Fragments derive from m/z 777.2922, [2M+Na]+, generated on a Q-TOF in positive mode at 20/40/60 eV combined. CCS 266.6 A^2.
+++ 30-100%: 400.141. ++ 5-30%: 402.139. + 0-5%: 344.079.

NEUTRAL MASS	377.1506
FORMULA	C19H24ClN3O3
RDBE	9
